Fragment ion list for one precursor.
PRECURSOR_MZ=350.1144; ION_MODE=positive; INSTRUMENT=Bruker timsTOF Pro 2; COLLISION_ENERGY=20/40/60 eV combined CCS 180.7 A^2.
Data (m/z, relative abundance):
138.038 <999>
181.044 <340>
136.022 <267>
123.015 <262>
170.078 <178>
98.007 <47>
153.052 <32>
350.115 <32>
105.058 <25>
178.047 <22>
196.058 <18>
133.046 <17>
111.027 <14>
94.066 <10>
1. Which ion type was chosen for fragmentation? [M+H]+
2. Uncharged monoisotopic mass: 349.1060
3. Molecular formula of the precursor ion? C17H18F2N3OS+
4. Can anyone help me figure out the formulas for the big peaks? 181.044 C8H9N2OS+, 170.078 C9H10F2N+, 153.052 C9H7F2+
5. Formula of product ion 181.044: C8H9N2OS+
6. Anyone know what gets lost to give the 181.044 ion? C9H9F2N
7. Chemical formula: C17H17F2N3OS
8. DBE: 10
9. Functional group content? urea, benzene ring, thiazole, aryl fluoride
10. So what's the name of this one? N-[cyclopropyl(1,3-thiazol-2-yl)methyl]-5,7-difluoro-1,2,3,4-tetrahydroisoquinoline-2-carboxamide
11. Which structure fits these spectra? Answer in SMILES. O=C(NC(c1nccs1)C1CC1)N1CCc2c(F)cc(F)cc2C1
